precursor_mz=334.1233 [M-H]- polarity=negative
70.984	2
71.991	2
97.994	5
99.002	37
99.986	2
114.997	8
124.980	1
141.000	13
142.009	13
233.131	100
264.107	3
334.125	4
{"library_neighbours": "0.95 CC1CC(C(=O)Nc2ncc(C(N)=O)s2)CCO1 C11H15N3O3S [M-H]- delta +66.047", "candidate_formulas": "C16H21N3O3S (+0.6 ppm), C19H17F4N (+2.6 ppm), C13H22FN3O4S (-2.8 ppm), C10H23F2N3O5S (-6.2 ppm), C8H17F4N7O3 (-6.9 ppm); 56 CHNOPSFCl formulas within 10 ppm", "formula": "C16H21N3O3S", "fragments": "142.009 C4H4N3OS-; 99.002 C3H3N2S-; 97.994 C3H2N2S-", "rdbe": "8", "smiles": "NC(=O)c1cnc(NC(=O)CC23CC4CC(CC(O)(C4)C2)C3)s1", "instrument": "Bruker timsTOF Pro 2", "collision_energy": "60 eV", "ccs": "184.0"}
